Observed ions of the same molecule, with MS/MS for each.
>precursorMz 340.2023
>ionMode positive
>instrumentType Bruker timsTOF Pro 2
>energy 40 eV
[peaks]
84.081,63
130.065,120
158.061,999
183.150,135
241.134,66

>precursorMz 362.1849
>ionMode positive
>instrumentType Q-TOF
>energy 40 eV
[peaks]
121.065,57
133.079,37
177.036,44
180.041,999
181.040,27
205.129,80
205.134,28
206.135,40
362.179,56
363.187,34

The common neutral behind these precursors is 339.1950 from 340.2023 as [M+H]+, 339.1957 from 362.1849 as [M+Na]+.
Suggest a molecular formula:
C20H25N3O2
Which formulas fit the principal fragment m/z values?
from the [M+H]+ precursor, 241.134 C15H17N2O+; 183.150 C10H19N2O+; 158.061 C10H8NO+; 130.065 C9H8N+; 84.081 C5H10N+
What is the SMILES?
O=C1CCCCN1C1CCCN(Cc2cc3ccccc3[nH]c2=O)C1
